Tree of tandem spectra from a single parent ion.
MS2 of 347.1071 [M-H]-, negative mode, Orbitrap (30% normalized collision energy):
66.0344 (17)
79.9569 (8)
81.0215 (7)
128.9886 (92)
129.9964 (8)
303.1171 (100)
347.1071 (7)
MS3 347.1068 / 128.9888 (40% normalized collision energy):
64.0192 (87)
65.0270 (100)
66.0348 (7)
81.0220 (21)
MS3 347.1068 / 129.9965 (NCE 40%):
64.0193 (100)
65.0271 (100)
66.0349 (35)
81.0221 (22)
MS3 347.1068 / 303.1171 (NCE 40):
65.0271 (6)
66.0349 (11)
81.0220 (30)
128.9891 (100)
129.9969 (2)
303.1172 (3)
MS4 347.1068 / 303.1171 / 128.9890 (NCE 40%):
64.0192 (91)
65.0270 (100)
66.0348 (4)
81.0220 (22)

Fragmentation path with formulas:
C17H19N2O4S-, minus C13H16NO2 gives C4H3NO2S-
C17H19N2O4S-, minus C13H15NO2 gives C4H4NO2S-
C17H19N2O4S-, minus CO2 gives C16H19N2O2S-, minus C12H16N gives C4H3NO2S-
- Based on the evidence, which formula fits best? C17H20N2O4S
- Any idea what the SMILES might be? CC(C1CC1)N(Cc1ccccc1)S(=O)(=O)c1c[nH]c(C(=O)O)c1
